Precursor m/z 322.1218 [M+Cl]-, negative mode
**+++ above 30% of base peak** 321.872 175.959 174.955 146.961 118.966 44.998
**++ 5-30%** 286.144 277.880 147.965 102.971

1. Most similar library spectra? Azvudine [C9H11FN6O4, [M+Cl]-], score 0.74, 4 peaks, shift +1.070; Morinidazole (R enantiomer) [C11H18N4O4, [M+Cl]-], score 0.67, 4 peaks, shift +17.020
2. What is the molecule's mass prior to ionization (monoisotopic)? 287.1521
3. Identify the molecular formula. C17H21NO3
4. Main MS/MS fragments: 286.144 C17H20NO3-
5. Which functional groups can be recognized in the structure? phenol, alcohol, secondary amine, benzene ring
6. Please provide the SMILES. CC(NCCc1ccc(O)cc1)C(O)c1ccc(O)cc1
7. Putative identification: ritodrine
8. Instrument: Orbitrap ID-X, MSn scans merged into one pseudo-MS2
9. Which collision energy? stepped or merged NCE 15/20/40/60
